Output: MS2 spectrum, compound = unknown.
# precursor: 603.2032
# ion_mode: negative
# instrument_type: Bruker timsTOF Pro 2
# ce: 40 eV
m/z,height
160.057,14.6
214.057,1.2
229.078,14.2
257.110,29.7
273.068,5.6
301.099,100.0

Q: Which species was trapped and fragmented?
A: [2M-H]-
Q: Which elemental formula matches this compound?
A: C16H15FN2O3
Q: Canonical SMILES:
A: Cc1nc2cc(F)ccc2cc1C(=O)NC1(C(=O)O)CCC1
